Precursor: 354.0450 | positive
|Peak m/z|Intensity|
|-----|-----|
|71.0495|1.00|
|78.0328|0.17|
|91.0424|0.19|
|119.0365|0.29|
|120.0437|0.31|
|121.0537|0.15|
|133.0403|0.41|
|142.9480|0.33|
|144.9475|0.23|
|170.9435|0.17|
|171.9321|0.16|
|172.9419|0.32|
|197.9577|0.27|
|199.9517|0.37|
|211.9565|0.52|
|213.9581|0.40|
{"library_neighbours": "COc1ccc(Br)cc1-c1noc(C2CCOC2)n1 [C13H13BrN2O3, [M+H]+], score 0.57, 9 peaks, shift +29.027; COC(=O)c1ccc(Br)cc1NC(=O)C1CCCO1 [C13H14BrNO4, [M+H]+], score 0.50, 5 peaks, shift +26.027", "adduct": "[M+H]+", "formula": "C14H16BrN3O3", "fragments": "211.9565 C7H5BrN2O+; 170.9435 C6H4BrO+; 142.9480 C5H4Br+; 133.0403 C7H5N2O+; 71.0495 C4H7O+", "groups": "methoxy; primary amine; benzene ring; aryl bromide", "smiles": "C1(CN)CCOC1c1nc(-c2cc(Br)ccc2OC)no1", "instrument": "Bruker timsTOF Pro 2", "collision_energy": "60 eV", "ccs": "175.2"}
